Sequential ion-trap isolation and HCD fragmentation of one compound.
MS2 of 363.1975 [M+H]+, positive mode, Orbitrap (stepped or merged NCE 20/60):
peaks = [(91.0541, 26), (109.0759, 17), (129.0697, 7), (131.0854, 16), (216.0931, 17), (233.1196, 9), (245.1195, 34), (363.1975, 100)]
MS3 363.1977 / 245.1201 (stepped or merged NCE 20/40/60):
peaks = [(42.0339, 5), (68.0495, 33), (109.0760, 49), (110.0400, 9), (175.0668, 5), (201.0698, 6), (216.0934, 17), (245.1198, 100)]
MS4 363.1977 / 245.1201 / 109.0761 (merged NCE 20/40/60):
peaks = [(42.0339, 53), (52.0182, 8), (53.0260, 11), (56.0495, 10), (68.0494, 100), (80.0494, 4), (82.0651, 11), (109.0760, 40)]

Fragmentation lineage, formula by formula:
C22H24FN4+, minus C9H10 gives C13H14FN4+, minus C7H5FN2 gives C6H9N2+
Q: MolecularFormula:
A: C22H23FN4
Q: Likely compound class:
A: Tetrahydroisoquinolines
Q: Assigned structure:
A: Cc1nc(Nc2ccc(F)cc2)nc(N2CCc3ccccc3C2C)c1C
Q: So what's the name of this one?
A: Revaprazan
